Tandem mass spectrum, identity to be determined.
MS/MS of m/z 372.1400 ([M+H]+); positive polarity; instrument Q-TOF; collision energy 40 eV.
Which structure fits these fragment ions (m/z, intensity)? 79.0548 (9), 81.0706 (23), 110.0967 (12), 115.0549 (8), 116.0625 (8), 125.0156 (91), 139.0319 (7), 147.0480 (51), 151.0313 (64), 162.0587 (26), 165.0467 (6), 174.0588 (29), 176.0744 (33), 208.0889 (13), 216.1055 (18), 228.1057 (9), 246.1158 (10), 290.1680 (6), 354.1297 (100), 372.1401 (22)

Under [M+H]+, neutral M equals 372.1400 - 1.0073 = 371.1327 Da.
Mass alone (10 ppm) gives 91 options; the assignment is C18H26ClNO3S, error +1.4 ppm, RDBE 6.
Consistent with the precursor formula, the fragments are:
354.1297 C18H25ClNO2S+, loss of water (H2O)
176.0744 C7H14NO2S+, loss of C11H13ClO
174.0588 C7H12NO2S+, loss of C11H15ClO
162.0587 C6H12NO2S+, loss of C12H15ClO
151.0313 C9H8Cl+, loss of C9H19NO3S
147.0480 C6H11O2S+, loss of C12H16ClNO
125.0156 C7H6Cl+, loss of C11H21NO3S; chlorobenzyl
Cleaved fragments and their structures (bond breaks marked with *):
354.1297 *C1(CN2CCCCC2Cc2cccc(Cl)c2)CCS(=O)(=O)CC1
151.0313 *CC(*)Cc1cccc(Cl)c1
147.0480 *CC1(*)CCS(=O)(=O)CC1
125.0156 *Cc1cccc(Cl)c1
Thus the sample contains 4-({2-[(3-chlorophenyl)methyl]piperidin-1-yl}methyl)-4-hydroxy-1lambda6-thiane-1,1-dione (C18H26ClNO3S), drawn as O=S1(=O)CCC(O)(CN2CCCCC2Cc2cccc(Cl)c2)CC1.
